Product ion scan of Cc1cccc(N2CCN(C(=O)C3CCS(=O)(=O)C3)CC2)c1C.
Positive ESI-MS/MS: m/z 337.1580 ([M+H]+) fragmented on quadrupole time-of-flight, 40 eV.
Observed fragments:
s, 30-100% | 129.0010	133.0891	148.1128	150.0919	191.1553	216.0694
m, 5-30% | 123.0679	337.1581
